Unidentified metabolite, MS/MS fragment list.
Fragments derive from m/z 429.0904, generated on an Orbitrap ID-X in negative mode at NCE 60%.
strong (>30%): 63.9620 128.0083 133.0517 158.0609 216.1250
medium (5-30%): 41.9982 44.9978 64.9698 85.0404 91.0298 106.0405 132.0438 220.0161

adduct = [M+HCOO]-
formula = C17H21ClN2O4S
smiles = CN(C(=O)CNC(=O)C=Cc1cccc(Cl)c1)C1CCS(=O)(=O)CC1
